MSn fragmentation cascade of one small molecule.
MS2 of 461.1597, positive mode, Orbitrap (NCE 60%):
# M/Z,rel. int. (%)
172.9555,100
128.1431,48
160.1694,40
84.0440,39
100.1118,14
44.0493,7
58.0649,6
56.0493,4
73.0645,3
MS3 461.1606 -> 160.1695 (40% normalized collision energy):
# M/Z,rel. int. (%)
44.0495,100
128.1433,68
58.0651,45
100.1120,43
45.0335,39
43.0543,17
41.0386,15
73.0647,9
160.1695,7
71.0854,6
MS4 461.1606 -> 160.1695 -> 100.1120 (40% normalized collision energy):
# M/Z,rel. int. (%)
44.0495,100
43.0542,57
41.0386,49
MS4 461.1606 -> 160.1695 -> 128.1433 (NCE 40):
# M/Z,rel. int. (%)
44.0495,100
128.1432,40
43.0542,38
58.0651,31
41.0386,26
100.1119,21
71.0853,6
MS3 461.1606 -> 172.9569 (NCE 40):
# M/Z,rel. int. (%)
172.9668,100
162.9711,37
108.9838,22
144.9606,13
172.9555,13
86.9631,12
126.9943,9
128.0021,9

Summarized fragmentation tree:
C21H31Cl2N2O5+ -(C12H9Cl2NO4)-> C9H22NO+ -(C3H8O)-> C6H14N+
C21H31Cl2N2O5+ -(C12H9Cl2NO4)-> C9H22NO+ -(CH4O)-> C8H18N+
{"adduct": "[M+H]+", "formula": "C21H30Cl2N2O5", "smiles": "C(CC(=O)O)C(NC(=O)c1ccc(Cl)c(Cl)c1)C(=O)N(CCCCC)CCCOC", "name": "Loxiglumide"}
